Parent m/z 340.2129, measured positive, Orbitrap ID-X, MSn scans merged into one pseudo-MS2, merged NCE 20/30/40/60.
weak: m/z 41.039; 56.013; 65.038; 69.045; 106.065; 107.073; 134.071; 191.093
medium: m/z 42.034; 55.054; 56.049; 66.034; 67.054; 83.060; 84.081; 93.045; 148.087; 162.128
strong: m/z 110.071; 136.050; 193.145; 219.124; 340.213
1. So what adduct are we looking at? [M+H]+
2. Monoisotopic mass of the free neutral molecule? 339.2059
3. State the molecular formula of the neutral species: C19H25N5O
4. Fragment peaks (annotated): 219.124 C11H15N4O+; 193.145 C10H17N4+; 110.071 C5H8N3+; 67.054 C5H7+; 42.034 C2H4N+
5. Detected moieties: urea, benzene ring, piperidine, pyrimidine
6. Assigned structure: Cc1cc(NC2CCN(C(=O)Nc3ccc(C)c(C)c3)CC2)ncn1
